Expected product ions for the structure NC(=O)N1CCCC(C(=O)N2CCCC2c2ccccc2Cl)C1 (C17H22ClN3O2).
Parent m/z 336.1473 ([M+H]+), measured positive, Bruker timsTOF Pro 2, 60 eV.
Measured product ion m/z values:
S over 30%: 125.0162 [C7H6Cl+] 129.0705 [C10H9+] 130.0784 [C10H10+] | M 5 to 30%: 84.0815 [C5H10N+] 115.0552 [C9H7+] 127.0553 [C10H7+] 128.0629 [C10H8+] 139.0874 [C7H11N2O+] 165.0475 [C10H10Cl+] 180.0586 [C10H11ClN+] | W up to 5%: 82.0655 [C5H8N+] 94.0655 [C6H8N+] 110.0608 [C6H8NO+] 112.0762 [C6H10NO+] 137.0160 [C8H6Cl+] 150.0238 [C9H7Cl+]
CCS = 174.2
